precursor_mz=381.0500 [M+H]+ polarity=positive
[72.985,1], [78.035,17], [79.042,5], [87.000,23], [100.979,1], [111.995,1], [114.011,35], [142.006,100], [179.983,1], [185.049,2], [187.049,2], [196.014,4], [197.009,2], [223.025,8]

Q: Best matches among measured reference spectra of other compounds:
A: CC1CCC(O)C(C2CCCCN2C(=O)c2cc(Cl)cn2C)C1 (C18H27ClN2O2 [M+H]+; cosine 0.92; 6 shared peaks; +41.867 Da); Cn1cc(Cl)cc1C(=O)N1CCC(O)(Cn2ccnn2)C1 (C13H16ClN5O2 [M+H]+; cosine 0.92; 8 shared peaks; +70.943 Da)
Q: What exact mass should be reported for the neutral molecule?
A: 380.0419
Q: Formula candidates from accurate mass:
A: C18H4F4N6 (-1.7 ppm), C14H13Cl2F3N4O (+2.3 ppm), C9H15F3N4O5S2 (-2.3 ppm); 202 CHNOPSFCl formulas within 10 ppm
Q: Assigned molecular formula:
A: C14H13Cl2F3N4O
Q: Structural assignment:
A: Cn1cc(Cl)cc1C(=O)NCCNc1ncc(C(F)(F)F)cc1Cl
Q: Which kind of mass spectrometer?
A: Bruker timsTOF Pro 2
Q: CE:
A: 60 eV
Q: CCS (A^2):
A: 183.9
